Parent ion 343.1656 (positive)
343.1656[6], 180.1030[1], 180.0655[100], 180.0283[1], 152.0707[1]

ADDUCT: [M+H]+
FORMULA: C19H22N2O4
PRECURSOR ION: C19H23N2O4+
FRAGMENTS: 180.0655 C9H10NO3+
GROUPS: amide, methoxy, benzene ring, pyridine, morpholine
SMILES: COc1cn(CC(=O)N2CCOC(c3ccccc3)C2)c(C)cc1=O
NAME: 5-methoxy-2-methyl-1-[2-oxo-2-(2-phenylmorpholin-4-yl)ethyl]pyridin-4(1H)-one
INSTRUMENT: Orbitrap ID-X
COLLISION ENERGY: NCE 15%
